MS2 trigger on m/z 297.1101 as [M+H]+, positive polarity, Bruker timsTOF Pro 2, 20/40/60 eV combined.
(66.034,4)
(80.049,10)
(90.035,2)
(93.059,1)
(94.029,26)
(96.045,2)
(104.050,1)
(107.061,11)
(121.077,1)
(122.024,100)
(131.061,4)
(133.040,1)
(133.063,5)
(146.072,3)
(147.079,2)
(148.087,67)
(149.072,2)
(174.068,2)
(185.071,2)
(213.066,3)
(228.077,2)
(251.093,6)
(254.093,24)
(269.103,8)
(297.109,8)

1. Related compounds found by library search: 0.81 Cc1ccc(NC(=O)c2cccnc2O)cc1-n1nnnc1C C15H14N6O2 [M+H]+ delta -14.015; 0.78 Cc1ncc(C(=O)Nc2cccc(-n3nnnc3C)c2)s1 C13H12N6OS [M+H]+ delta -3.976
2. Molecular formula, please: C14H12N6O2
3. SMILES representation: Cc1nnnn1-c1cccc(NC(=O)c2ccc(=O)[nH]c2)c1
